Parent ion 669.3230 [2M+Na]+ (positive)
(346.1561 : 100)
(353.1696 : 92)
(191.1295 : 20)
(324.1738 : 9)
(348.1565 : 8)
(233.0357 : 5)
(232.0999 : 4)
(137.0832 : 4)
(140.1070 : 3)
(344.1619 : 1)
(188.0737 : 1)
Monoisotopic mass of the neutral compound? 323.1667. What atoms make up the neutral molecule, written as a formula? C16H25N3O2S. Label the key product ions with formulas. 346.1561 C16H25N3NaO2S+, 233.0357 C9H10N2NaO2S+. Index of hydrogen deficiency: 6. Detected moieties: amide, urea, thiophene, long alkyl chain. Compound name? N-[5-(ethylcarbamoyl)-2-methylthiophen-3-yl]azocane-1-carboxamide. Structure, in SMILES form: CCNC(=O)c1cc(NC(=O)N2CCCCCCC2)c(C)s1. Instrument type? Bruker timsTOF Pro 2. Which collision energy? 20/40/60 eV combined. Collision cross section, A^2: 256.5.
